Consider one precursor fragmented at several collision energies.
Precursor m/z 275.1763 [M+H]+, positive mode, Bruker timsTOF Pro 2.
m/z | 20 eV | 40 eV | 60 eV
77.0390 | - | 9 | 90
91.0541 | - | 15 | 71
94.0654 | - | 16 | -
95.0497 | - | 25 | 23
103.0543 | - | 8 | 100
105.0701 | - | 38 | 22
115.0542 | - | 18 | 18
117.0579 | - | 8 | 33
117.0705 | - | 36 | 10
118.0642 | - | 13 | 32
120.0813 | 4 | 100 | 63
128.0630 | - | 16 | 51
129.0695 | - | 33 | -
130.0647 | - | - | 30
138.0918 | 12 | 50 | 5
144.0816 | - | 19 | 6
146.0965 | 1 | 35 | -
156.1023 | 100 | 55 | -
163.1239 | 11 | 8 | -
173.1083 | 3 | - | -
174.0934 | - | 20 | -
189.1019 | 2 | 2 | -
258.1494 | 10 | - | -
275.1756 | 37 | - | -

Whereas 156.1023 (C8H14NO2+) is the most intense fragment under gentle conditions, 103.0543 (C8H7+) prevails under harsh ones.
Empirical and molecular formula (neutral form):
C16H22N2O2
Proposed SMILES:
O=C(C(O)C1CCC1)N1CCNC(c2ccccc2)C1
